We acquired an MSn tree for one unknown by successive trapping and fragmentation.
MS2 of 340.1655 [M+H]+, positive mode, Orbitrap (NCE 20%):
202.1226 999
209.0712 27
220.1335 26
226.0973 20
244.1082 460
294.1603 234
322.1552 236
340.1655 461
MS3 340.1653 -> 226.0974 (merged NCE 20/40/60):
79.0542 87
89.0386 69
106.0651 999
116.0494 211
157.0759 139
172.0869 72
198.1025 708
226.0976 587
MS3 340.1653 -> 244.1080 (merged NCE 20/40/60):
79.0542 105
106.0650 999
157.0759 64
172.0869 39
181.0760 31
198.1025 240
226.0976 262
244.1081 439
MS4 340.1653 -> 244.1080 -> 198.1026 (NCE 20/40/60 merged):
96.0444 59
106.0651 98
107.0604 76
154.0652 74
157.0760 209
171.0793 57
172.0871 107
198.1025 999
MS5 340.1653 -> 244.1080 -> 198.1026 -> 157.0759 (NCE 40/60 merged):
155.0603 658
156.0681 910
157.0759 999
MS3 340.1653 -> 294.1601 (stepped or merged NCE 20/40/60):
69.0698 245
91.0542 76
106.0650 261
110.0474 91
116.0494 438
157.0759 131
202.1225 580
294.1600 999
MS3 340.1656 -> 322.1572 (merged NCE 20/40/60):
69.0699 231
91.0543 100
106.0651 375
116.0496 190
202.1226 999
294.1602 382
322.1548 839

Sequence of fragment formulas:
C19H22N3O3+ -(C6H10O2)-> C13H12N3O+
C19H22N3O3+ -(C6H8O)-> C13H14N3O2+ -(CH2O2)-> C12H12N3+ -(C2H3N)-> C10H9N2+
C19H22N3O3+ -(CH2O2)-> C18H20N3O+
C19H22N3O3+ -(H2O)-> C19H20N3O2+
1. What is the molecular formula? C19H21N3O3
2. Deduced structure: O=C(O)c1cccc(NCc2cccc(NC(=O)C3CCCC3)c2)n1
